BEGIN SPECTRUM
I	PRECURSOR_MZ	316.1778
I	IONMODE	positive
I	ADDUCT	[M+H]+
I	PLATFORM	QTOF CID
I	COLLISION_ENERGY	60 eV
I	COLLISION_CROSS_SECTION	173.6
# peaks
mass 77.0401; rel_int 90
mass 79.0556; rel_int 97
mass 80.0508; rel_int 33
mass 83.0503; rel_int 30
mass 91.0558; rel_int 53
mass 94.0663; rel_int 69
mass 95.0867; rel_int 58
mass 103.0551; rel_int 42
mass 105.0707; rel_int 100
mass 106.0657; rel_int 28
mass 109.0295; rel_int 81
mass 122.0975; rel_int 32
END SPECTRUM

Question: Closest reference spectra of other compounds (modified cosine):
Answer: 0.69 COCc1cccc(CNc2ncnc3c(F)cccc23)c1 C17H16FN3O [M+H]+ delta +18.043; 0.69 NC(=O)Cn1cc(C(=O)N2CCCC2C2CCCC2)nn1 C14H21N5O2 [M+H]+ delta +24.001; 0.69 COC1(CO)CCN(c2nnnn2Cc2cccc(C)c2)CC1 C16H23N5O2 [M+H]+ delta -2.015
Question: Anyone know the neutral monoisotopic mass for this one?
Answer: 315.1695
Question: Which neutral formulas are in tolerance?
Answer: C16H21N5O2 (+3.2 ppm), C11H21F4N5O (+7.3 ppm), C13H22F5N3 (-9.1 ppm), C9H26FN7S2 (+9.5 ppm); 23 CHNOPSFCl formulas within 10 ppm
Question: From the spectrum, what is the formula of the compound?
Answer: C16H21N5O2
Question: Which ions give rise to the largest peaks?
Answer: 109.0295 C6H5O2+; 105.0707 C8H9+; 103.0551 C8H7+; 95.0867 C7H11+; 94.0663 C6H8N+; 91.0558 C7H7+; 79.0556 C6H7+; 77.0401 C6H5+
Question: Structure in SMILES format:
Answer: NC1CC12CCC(NC(=O)c1ccc(Cn3ccnn3)o1)CC2
